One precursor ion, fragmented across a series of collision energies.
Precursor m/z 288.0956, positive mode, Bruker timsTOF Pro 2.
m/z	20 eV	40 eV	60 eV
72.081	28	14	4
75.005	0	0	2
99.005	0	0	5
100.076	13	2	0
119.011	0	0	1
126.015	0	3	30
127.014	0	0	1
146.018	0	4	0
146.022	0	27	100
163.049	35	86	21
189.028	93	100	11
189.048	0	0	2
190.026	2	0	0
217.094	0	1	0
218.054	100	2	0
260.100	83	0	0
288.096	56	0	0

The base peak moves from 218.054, C8H7F3N3O+, at the lowest energy to 146.022, C6H3F3N+, at the highest.
Give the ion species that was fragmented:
[M+H-NH3]+
Formula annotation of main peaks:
260.100 C11H13F3N3O+, 218.054 C8H7F3N3O+, 189.028 C7H4F3N2O+, 163.049 C6H6F3N2+, 146.022 C6H3F3N+, 126.015 C6H2F2N+, 100.076 C5H10NO+, 72.081 C4H10N+
What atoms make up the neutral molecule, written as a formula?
C12H15F3N4O2
Translate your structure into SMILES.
CC(C)(CNC(=O)Nc1cc(C(F)(F)F)ccn1)C(N)=O
